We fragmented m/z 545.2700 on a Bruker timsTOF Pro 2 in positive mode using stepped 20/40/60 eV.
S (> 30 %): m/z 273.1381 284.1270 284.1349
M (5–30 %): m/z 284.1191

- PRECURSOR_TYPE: [2M+H]+
- Which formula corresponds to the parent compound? C11H20N4O2S
